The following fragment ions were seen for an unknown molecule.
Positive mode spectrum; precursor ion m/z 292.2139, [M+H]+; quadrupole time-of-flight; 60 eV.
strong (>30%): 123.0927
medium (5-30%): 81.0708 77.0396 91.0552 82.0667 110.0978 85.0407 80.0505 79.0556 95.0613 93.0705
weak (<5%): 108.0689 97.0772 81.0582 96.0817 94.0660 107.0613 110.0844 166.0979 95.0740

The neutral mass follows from [M+H]+ as 292.2139 - 1.0073 = 291.2066 Da.
Tolerance 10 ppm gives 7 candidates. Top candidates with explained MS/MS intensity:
C12H26FN5O2 -1.5 ppm, 32%
C15H25N5O +2.4 ppm, 100%
C13H30N3O2P -3.2 ppm, 29%
C12H29N5OS -9.1 ppm, 26%
Selected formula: C15H25N5O (error +2.4 ppm, RDBE 6).
So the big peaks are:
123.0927 C7H11N2+, loss of C8H15N3O
91.0552 C7H7+, loss of C8H19N5O
82.0667 C5H8N+, loss of C10H18N4O
81.0708 C6H9+, loss of C9H17N5O
77.0396 C6H5+, loss of C9H21N5O
These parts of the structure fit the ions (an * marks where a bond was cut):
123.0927 *CCc1cc(C)n(C)n1
82.0667 *C(N)C1(*)CCC1
Everything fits Cc1cc(CCNC(=O)N2CC(N)C3(CCC3)C2)nn1C, a C15H25N5O molecule.
